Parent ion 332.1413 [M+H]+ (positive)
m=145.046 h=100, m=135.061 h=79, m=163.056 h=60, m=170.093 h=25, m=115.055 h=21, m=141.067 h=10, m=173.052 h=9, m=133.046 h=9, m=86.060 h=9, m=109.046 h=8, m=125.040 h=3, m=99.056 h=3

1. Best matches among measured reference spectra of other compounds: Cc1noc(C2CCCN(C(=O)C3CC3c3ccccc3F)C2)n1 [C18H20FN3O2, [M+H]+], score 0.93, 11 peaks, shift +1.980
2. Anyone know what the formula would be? C17H18FN3O3
3. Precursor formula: C17H19FN3O3+
4. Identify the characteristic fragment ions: 109.046 = fluorobenzyl
5. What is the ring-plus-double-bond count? 10
6. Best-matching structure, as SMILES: Cc1nnc(C2CN(C(=O)C3CC3c3ccccc3F)CCO2)o1
7. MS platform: Bruker timsTOF Pro 2
8. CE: 40 eV
9. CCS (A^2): 171.1
